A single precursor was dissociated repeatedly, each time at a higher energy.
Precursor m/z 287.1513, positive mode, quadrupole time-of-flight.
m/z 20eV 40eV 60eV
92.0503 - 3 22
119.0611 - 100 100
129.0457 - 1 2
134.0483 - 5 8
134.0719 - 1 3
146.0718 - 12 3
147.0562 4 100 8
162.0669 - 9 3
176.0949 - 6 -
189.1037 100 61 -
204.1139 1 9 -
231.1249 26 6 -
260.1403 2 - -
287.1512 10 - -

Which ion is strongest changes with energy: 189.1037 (C11H13N2O+) at the low end, 119.0611 (C7H7N2+) at the high end.
Q: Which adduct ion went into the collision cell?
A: [M+H]+
Q: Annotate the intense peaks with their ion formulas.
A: 231.1249 C12H15N4O+, 189.1037 C11H13N2O+, 147.0562 C8H7N2O+, 119.0611 C7H7N2+
Q: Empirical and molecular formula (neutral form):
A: C15H18N4O2
Q: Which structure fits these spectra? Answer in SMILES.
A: C(C)c1nc(Cn2c(=O)n(CCC)c3ccccc32)no1
